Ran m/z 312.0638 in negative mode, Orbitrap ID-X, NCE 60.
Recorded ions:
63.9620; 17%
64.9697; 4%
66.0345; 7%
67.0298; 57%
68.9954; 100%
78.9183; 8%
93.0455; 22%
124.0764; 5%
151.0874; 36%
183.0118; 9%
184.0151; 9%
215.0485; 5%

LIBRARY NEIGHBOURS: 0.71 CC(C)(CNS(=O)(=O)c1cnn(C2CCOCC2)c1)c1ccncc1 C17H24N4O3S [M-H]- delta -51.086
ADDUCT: [M-H]-
CANDIDATE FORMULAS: C8H8F5N7O (+0.1 ppm), C10H14F3N3O3S (+0.9 ppm), C21H9F2N (+2.5 ppm), C8H16F4NO5P (+2.7 ppm), C15H20ClNS2 (-4.8 ppm); 29 CHNOPSFCl formulas within 5 ppm
FORMULA: C10H14F3N3O3S
SMILES: FC(F)(F)CNS(=O)(=O)c1cnn(C2CCOCC2)c1
